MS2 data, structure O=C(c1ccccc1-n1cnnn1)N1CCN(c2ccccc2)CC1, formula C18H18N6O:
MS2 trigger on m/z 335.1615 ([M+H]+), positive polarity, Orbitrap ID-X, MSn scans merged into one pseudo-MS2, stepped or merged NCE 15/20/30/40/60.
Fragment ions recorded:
63.0229: 87 | 64.0181: 77 = C4H2N+ | 81.0334: 48 = C5H5O+ | 90.0337: 388 = C6H4N+ | 95.0491: 27 | 116.0494: 76 = C8H6N+ | 117.0446: 212 | 118.0650: 33 = C8H8N+ | 120.0807: 147 = C8H10N+ | 144.0444: 69 = C9H6NO+ | 145.0396: 435 | 146.0600: 40 = C9H8NO+ | 146.0964: 63 = C10H12N+ | 147.0552: 57 | 163.1230: 264 = C10H15N2+ | 171.0554: 95 | 188.0819: 999 | 214.0976: 149 | 307.1555: 79 | 335.1613: 64 = C18H19N6O+
